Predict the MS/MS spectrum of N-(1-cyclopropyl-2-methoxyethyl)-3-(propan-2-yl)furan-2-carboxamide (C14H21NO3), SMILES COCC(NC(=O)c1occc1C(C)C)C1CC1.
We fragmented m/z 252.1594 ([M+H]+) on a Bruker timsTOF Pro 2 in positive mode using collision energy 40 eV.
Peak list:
# m/z	rel_int (%)
67.0551	30
77.0396	17
79.0550	23
81.0707	29
91.0549	42
95.0501	8
109.0290	41
109.0654	32
119.0498	19
137.0604	100
154.0869	21
Collision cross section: 161.0
